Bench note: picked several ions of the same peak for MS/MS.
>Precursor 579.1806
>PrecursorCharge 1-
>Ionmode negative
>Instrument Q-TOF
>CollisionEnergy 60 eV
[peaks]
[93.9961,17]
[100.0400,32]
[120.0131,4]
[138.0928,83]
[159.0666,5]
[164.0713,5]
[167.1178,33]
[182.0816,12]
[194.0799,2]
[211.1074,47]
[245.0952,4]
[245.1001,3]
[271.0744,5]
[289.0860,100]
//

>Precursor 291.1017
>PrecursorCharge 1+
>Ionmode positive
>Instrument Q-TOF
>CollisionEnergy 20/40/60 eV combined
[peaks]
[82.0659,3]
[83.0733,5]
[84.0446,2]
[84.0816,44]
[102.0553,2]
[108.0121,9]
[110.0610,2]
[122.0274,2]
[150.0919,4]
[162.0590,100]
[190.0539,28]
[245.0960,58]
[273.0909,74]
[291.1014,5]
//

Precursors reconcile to 290.0939 from 579.1806 as [2M-H]-; 290.0944 from 291.1017 as [M+H]+.
Formula: C11H18N2O5S
Fragments: from the [M+H]+ precursor, 273.0909 C11H17N2O4S+, 245.0960 C10H17N2O3S+, 190.0539 C7H12NO3S+, 162.0590 C6H12NO2S+, 84.0816 C5H10N+
Smiles: CS(=O)(=O)N1CCCC(C(=O)NC2(C(=O)O)CC2)C1
